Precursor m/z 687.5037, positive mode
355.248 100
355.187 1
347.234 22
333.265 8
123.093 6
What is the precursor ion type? [2M+Na]+
Neutral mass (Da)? 332.2576
What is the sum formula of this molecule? C19H32N4O
Any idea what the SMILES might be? CC(C)n1cc(CN2CCCN(C(=O)C3CCCCC3)CC2)cn1
Which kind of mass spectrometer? Bruker timsTOF Pro 2
Energy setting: 20/40/60 eV combined
CCS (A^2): 254.9
